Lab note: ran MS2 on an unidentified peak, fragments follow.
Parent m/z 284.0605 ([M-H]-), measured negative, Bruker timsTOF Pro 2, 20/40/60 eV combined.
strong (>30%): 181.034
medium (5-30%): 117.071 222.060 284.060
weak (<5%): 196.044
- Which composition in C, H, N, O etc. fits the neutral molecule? C12H15NO5S
- Structure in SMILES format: C(O)C(NS(=O)(=O)c1ccc2c(c1)CCC2)C(=O)O
- Chemical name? 2-(2,3-dihydro-1H-indene-5-sulfonamido)-3-hydroxypropanoic acid
